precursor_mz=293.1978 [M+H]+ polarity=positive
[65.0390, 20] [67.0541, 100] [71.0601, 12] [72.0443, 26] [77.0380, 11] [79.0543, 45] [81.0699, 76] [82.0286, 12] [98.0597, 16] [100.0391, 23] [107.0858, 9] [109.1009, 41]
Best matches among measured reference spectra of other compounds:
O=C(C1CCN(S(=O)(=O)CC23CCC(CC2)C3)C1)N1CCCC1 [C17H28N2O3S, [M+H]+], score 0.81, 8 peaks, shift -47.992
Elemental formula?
C15H24N4O2
Predicted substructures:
amide, pyrrolidine
Compound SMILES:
CC1CC2(CCC2)CN1C(=O)CCc1nc(N(C)C)no1
Instrument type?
Bruker timsTOF Pro 2
Collision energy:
60 eV
Collision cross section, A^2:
171.9
